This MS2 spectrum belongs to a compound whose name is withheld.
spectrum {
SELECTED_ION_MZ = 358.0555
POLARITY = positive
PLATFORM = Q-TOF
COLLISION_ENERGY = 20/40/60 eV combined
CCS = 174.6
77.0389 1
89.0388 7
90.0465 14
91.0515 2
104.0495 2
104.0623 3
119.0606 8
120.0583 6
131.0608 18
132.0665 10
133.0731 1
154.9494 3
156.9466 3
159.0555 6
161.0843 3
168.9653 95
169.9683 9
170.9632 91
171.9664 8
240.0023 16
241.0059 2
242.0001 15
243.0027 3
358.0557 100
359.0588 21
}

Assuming [M+H]+, subtracting the adduct gives 358.0555 - 1.0073 = 357.0482 Da for the neutral.
Elemental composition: C17H16BrN3O, +1.5 ppm, RDBE 11.
Can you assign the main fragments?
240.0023 C10H11BrNO+, loss of C7H6N2
168.9653 C7H6Br+, loss of C10H11N3O
159.0555 C9H7N2O+, loss of C8H10BrN
154.9494 C6H4Br+, loss of C11H13N3O
131.0608 C8H7N2+, loss of C9H10BrNO
119.0606 C7H7N2+, loss of C10H10BrNO
104.0623 C8H8+, loss of C9H9BrN3O
90.0465 C7H6+, loss of C10H11BrN3O
89.0388 C7H5+, loss of C10H12BrN3O
Explained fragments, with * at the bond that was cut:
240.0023 *CC(=O)N(C)Cc1ccc(Br)cc1
168.9653 *Cc1ccc(Br)cc1
159.0555 *C(=O)Cn1cnc2ccccc21
154.9494 *c1ccc(Br)cc1
Hence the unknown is CN(Cc1ccc(Br)cc1)C(=O)Cn1cnc2ccccc21, corresponding to C17H16BrN3O.
